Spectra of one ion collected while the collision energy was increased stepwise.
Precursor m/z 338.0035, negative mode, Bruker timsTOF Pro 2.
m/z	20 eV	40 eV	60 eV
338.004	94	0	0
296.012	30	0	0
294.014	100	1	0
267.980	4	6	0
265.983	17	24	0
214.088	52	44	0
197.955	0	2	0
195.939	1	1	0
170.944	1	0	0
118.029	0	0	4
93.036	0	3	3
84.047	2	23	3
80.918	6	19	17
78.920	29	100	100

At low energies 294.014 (C13H13BrNO2-) dominates the spectrum; 78.920 (Br-) does so at high energies.
State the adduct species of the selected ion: [M-H]-. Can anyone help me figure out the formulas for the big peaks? 294.014 C13H13BrNO2-; 265.983 C11H9BrNO2-; 214.088 C13H12NO2-; 84.047 C4H6NO-; 78.920 Br-. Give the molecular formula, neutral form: C14H14BrNO4. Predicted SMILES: O=C(O)C1(C(=O)NC2CCOc3c(Br)cccc32)CC1.
